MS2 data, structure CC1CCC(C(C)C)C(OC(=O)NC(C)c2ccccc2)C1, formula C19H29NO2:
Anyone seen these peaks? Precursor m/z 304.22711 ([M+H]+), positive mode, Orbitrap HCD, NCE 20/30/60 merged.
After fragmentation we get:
44.04924 = 28 C2H6N+ | 55.05389 = 83 C4H7+ | 57.06964 = 24 C4H9+ | 62.02330 = 136 CH4NO2+ | 79.05376 = 54 C6H7+ | 83.08511 = 85 C6H11+ | 88.03888 = 259 C3H6NO2+ | 91.05362 = 36 C7H7+ | 95.04860 = 30 C6H7O+ | 103.05389 = 36 C8H7+ | 105.06943 = 999 C8H9+ | 150.12729 = 44 C10H16N+ | 166.08612 = 337 C9H12NO2+ | 167.08528 = 27 | 174.12746 = 112 C12H16N+
